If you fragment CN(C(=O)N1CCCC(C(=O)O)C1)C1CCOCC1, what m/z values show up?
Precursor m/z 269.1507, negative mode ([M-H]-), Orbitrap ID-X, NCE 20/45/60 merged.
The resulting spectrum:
{"x": [41.9982,56.0503,73.0404,84.0816,225.1616,269.1515], "rel": [10,17,19,16,16,100], "label": ["CNO-","C3H6N-","C2H5N2O-","C5H10N-","C12H21N2O2-","C13H21N2O4-"]}
